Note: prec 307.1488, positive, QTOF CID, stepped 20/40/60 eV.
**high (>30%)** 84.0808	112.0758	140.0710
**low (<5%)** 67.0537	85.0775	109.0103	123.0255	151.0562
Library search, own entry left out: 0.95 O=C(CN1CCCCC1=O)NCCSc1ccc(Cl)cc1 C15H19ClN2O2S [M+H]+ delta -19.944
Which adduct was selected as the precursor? [M+H]+
Write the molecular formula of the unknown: C16H22N2O2S
Please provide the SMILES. C1CCCC(=O)N1CC(=O)NCC(C)Sc1ccccc1
